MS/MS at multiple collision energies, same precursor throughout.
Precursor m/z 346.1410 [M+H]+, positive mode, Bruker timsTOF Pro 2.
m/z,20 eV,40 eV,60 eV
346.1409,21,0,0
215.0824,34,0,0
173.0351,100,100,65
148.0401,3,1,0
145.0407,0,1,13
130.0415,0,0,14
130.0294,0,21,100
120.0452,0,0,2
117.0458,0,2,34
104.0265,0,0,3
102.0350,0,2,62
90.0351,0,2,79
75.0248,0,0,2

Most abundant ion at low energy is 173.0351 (C9H5N2O2+); at high energy it is 130.0294 (C8H4NO+).
Assign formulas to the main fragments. 215.0824 C12H11N2O2+; 173.0351 C9H5N2O2+; 145.0407 C8H5N2O+; 130.0294 C8H4NO+; 117.0458 C7H5N2+; 102.0350 C7H4N+; 90.0351 C6H4N+. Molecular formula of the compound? C17H19N3O5. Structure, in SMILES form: CC(C)c1noc(-c2ccccc2C(=O)N2CCOC(C(=O)O)C2)n1. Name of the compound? 4-{2-[3-(propan-2-yl)-1,2,4-oxadiazol-5-yl]benzoyl}morpholine-2-carboxylic acid.
